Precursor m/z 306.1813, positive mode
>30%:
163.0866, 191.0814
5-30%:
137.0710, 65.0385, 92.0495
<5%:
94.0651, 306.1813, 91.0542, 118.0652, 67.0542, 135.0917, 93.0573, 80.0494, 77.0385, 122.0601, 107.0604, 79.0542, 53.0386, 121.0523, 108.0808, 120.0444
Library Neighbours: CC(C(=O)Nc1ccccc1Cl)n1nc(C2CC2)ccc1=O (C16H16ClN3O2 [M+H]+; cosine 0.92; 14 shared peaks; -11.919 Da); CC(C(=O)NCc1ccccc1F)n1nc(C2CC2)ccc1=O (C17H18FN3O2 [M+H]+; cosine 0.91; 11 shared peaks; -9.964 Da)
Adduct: [M+H]+
Neutral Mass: 305.1739
Candidate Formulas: C16H23N3O3 (+0.3 ppm), C10H24N7O2P (+3.6 ppm), C11H23F4N3O2 (+4.5 ppm); 7 CHNOPSFCl formulas within 5 ppm
Formula: C16H23N3O3
Rdbe: 7
Smiles: CC(C(=O)NCC1CCOCC1)n1nc2c(cc1=O)CCC2
Instrument: Orbitrap ID-X, MSn scans merged into one pseudo-MS2
Collision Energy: stepped or merged NCE 15/20/40/60
